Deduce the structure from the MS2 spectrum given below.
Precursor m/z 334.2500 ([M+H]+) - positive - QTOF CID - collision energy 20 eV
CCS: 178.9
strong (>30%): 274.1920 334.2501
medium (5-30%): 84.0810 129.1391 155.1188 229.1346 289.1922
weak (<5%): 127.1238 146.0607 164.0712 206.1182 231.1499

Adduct [M+H]+ -> M = 334.2500 - 1.0073 = 333.2427 Da
Even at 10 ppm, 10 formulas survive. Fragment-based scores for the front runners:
C16H32FN3O3 -0.1 ppm, 27%
C12H31N9S +1.2 ppm, 27%
C19H31N3O2 +3.3 ppm, 87%
C14H32ClN7 +5.9 ppm, 36%
C12H28FN9O +7.9 ppm, 83%
Of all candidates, C19H31N3O2 explains the product ions best (+3.3 ppm, RDBE 6).
Assigned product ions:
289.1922 C17H25N2O2+, loss of dimethylamine or ethylamine (C2H7N)
274.1920 C16H24N3O+, loss of C3H8O
229.1346 C14H17N2O+, loss of C5H15NO
164.0712 C9H10NO2+, loss of C10H22N2
155.1188 C8H15N2O+, loss of C11H17NO
129.1391 C7H17N2+, loss of C12H15NO2
84.0810 C5H10N+, loss of C14H22N2O2; tetrahydropyridinium (piperidine type)
Assign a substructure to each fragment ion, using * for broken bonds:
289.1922 *C1CCCN(C(=O)NCc2ccccc2COC(C)C)C1
274.1920 *Cc1ccccc1CNC(=O)N1CCCC(N(C)C)C1
229.1346 *Cc1ccccc1CNC(=O)N1CCCC(*)C1
164.0712 *OCc1ccccc1CNC(*)=O
Our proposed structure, CC(C)OCc1ccccc1CNC(=O)N1CCCC(N(C)C)C1, matches the formula C19H31N3O2.
